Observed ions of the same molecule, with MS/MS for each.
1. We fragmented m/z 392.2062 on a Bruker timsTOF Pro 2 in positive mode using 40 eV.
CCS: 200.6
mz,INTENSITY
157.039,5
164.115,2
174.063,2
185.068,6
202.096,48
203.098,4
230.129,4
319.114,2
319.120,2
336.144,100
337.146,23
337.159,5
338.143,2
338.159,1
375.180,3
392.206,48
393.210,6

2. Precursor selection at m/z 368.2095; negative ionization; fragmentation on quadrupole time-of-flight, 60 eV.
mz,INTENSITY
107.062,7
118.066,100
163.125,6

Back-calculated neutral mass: 369.2170 from 392.2062 as [M+Na]+; 369.2168 from 368.2095 as [M-H]-.
{"formula": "C20H27N5O2", "fragments": "from the [M-H]- precursor, 163.125 C10H15N2-, 118.066 C8H8N-, 107.062 C6H7N2-", "name": "1-tert-butyl-N-{1-[4-(carbamoylamino)phenyl]ethyl}-3-cyclopropyl-1H-pyrazole-5-carboxamide", "smiles": "c1(C(=O)NC(C)c2ccc(NC(N)=O)cc2)cc(C2CC2)nn1C(C)(C)C"}
